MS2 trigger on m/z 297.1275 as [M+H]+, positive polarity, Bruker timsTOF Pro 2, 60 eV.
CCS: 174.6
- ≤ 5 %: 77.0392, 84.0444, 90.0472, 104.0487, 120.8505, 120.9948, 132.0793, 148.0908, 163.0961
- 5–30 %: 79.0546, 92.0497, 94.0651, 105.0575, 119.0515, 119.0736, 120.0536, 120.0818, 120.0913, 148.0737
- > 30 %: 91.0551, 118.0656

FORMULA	C14H20N2O3S
SMILES	CNC(=O)c1cccc(CN2CCCS(=O)(=O)CC2)c1
NAME	3-[(1,1-dioxo-1lambda6,4-thiazepan-4-yl)methyl]-N-methylbenzamide
